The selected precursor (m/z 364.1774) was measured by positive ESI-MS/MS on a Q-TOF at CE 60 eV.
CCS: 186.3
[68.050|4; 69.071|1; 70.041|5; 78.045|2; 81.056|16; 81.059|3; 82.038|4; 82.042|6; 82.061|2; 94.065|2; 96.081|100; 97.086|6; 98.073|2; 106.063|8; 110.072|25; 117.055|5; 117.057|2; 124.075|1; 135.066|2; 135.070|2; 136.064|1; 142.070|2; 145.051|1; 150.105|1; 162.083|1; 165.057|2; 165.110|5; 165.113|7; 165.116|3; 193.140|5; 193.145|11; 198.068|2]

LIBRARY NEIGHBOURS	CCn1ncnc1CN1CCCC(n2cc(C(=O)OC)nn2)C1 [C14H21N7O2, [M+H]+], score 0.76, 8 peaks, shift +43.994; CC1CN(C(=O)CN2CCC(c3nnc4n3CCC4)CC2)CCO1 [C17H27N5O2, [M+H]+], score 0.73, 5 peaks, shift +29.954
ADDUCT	[M+Na]+
CANDIDATE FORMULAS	C15H27N5O2S (-1.1 ppm), C10H28ClN9S (+1.4 ppm), C12H26ClF2N7 (-7.2 ppm), C11H27N5O7 (-8.4 ppm); 30 CHNOPSFCl formulas within 10 ppm
FORMULA	C15H27N5O2S
FRAGMENTS	193.145 C10H17N4+; 110.072 C5H8N3+; 106.063 C5H9NNa+; 96.081 C6H10N+; 81.056 C3H8NNa+
SMILES	CCn1ncnc1CN1CCCC(S(=O)(=O)NC2CCCC2)C1
